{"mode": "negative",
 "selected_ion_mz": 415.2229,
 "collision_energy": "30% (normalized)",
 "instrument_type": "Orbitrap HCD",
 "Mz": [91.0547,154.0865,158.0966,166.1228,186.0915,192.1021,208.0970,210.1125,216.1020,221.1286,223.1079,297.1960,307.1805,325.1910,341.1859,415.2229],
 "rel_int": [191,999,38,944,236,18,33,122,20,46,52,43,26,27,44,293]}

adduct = [M-H]-
formula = C23H32N2O5
smiles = CCOC(=O)C(CCc1ccccc1)NC(C)C(=O)N1C(C(=O)O)CC2CCCC21
name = Ramipril (Altace)
